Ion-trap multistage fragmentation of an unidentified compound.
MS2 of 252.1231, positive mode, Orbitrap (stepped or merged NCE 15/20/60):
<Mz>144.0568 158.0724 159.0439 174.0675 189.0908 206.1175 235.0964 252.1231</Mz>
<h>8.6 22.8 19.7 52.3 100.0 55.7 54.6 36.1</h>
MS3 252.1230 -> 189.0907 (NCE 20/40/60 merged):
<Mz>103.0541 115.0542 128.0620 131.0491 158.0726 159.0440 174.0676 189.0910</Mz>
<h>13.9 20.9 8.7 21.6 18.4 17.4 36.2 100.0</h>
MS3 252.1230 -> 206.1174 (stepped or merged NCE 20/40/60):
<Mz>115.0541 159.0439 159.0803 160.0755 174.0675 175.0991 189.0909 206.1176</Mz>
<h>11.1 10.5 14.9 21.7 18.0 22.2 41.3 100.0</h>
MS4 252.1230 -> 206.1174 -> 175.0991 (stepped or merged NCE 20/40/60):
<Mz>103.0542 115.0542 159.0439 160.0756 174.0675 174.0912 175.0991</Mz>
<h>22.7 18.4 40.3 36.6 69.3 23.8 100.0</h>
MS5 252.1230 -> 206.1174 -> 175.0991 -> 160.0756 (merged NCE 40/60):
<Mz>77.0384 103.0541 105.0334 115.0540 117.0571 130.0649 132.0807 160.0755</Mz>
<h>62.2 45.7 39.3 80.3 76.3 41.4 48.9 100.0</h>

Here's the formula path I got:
C13H18NO4+ -(CH5NO2)-> C12H13O2+
C13H18NO4+ -(CH2O2)-> C12H16NO2+ -(CH3O)-> C11H13NO+ -(CH3)-> C10H10NO+
- Name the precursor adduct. [M+H]+
- What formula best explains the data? C13H17NO4
- Any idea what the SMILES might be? COc1ccc(OC)c2c1CCC(N)(C(=O)O)C2
